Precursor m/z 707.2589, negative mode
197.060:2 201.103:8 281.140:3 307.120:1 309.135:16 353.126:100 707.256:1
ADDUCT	[2M-H]-
NEUTRAL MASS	354.1328
FORMULA	C18H18N4O4
FRAGMENTS	353.126 C18H17N4O4-; 309.135 C17H17N4O2-; 201.103 C12H13N2O-
SMILES	O=C(Nc1cccc(C(=O)N2CCCCC2C(=O)O)c1)c1cnccn1
INSTRUMENT	Bruker timsTOF Pro 2
COLLISION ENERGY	20/40/60 eV combined
CCS	249.0
